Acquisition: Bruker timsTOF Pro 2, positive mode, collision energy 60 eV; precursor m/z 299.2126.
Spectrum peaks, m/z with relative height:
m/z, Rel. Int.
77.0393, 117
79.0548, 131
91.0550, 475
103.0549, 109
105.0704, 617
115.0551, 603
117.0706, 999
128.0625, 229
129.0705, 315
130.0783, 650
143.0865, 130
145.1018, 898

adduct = [M+H]+
formula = C19H26N2O
groups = amide; tertiary amine; benzene ring; pyrrolidine
smiles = O=C(NC1CC1)C1CCCN1Cc1ccc2c(c1)CCCC2
